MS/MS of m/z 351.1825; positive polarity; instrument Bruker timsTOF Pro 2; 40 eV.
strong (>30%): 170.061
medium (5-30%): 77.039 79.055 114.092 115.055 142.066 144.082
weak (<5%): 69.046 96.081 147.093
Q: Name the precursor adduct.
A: [M+H]+
Q: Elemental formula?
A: C20H22N4O2
Q: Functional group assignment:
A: amide, alcohol, benzene ring, pyrazole
Q: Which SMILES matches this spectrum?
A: O=C(NC1CC(Cn2cccn2)CC1O)c1c[nH]cc1-c1ccccc1
